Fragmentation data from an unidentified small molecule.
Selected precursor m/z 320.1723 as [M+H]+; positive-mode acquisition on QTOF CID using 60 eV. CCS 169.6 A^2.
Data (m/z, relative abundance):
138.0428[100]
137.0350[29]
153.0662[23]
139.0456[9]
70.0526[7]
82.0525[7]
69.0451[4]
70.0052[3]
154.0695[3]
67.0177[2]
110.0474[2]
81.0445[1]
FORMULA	C15H21N5O3
SMILES	COc1c(C(=O)N2CCCC(c3nc(C)no3)C2)c(C)nn1C
NAME	1-(5-methoxy-1,3-dimethyl-1H-pyrazole-4-carbonyl)-3-(3-methyl-1,2,4-oxadiazol-5-yl)piperidine
